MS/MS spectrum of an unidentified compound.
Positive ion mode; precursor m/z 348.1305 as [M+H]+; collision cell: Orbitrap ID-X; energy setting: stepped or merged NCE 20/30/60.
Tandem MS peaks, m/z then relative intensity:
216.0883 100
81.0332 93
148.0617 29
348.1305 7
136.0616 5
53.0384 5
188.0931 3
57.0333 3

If [M+H]+ is correct, the neutral compound is 348.1305 - 1.0073 = 347.1232 Da.
Accurate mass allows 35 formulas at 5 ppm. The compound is C15H17N5O5 (+0.7 ppm, 10 rings plus double bonds).
Assigned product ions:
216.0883 C10H10N5O+, loss of an anhydropentose (C5H8O4)
188.0931 C9H10N5+, loss of C6H8O5
148.0617 C6H6N5+, loss of C9H12O5
136.0616 C5H6N5+, loss of C10H12O5; protonated adenine
81.0332 C5H5O+, loss of C10H13N5O4
53.0384 C4H5+, loss of C11H13N5O5
Rough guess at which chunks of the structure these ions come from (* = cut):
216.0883 *n1cnc2c(NCc3ccco3)ncnc21
148.0617 *CNc1ncnc2c1ncn2*
136.0616 *Nc1ncnc2c1ncn2*
81.0332 *Cc1ccco1
Pathway/superclass/class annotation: Alkaloids / Pseudoalkaloids
Organisms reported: Cocos nucifera
Identification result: Kinetin riboside (C15H17N5O5) with SMILES OCC1OC(n2cnc3c(NCc4ccco4)ncnc32)C(O)C1O.
